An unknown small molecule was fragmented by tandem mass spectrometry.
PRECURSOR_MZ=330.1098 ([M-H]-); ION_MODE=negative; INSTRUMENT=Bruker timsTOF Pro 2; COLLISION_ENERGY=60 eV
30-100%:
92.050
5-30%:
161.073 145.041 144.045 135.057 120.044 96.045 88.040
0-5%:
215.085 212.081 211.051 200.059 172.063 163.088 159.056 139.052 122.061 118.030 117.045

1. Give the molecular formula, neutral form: C16H17N3O5
2. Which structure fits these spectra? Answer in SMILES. CCc1ocnc1C(=O)Nc1ccc(C(=O)NC(C)C(=O)O)cc1
